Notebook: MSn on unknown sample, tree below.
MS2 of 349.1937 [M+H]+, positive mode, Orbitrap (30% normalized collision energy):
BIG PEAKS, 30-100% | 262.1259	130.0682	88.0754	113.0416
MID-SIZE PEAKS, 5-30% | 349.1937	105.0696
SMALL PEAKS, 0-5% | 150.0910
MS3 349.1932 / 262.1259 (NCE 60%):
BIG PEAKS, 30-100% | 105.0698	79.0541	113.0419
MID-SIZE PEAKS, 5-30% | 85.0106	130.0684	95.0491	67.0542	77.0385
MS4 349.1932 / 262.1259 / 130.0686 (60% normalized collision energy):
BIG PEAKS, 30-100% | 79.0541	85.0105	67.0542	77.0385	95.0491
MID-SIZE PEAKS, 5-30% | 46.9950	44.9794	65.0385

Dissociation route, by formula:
C19H29N2O2S+, minus C4H9NO gives C15H20NOS+, minus C9H8O gives C6H12NS+
1. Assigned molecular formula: C19H28N2O2S
2. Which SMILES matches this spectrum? C1CSCCC1(CNC(=O)Cc1cccc(C)c1)N1CCOCC1
